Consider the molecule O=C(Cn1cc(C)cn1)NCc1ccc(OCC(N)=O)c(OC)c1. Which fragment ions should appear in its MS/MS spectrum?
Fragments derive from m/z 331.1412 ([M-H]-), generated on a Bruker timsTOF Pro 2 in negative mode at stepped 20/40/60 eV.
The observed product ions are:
#1 mz=138.0666; int=1.000
#2 mz=331.1419; int=0.366
#3 mz=133.0164; int=0.302
#4 mz=148.0398; int=0.213
#5 mz=162.0556; int=0.205
#6 mz=176.0341; int=0.105
#7 mz=135.0317; int=0.088
#8 mz=258.0875; int=0.071
#9 mz=299.1155; int=0.069
#10 mz=175.0278; int=0.058
#11 mz=190.0495; int=0.053
#12 mz=274.1192; int=0.047
#13 mz=150.0553; int=0.042
#14 mz=105.0215; int=0.042
#15 mz=81.0455; int=0.039
#16 mz=136.0398; int=0.035
#17 mz=272.1056; int=0.031
#18 mz=271.1193; int=0.020
